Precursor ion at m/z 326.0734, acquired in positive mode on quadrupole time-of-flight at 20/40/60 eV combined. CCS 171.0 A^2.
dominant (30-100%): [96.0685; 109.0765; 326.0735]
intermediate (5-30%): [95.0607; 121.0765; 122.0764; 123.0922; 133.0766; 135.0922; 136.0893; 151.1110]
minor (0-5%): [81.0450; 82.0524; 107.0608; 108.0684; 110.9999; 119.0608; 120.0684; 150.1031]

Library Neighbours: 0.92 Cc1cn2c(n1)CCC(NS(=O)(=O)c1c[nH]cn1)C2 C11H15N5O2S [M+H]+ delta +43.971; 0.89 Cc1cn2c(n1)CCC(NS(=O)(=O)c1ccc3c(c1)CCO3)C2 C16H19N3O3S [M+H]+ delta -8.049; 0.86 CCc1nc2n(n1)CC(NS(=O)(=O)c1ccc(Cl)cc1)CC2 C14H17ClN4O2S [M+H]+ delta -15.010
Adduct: [M+H]+
Candidate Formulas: C14H16ClN3O2S (+2.9 ppm), C14H10F3N3O3 (-4.0 ppm), C13H5F2N9 (+7.8 ppm), C9H14ClF2N7S (-8.2 ppm); 82 CHNOPSFCl formulas within 10 ppm
Formula: C14H16ClN3O2S
Fragments: 135.0922 C8H11N2+, 123.0922 C7H11N2+, 121.0765 C7H9N2+, 109.0765 C6H9N2+, 96.0685 C5H8N2+
Smiles: Cc1cn2c(n1)CCC(NS(=O)(=O)c1ccccc1Cl)C2
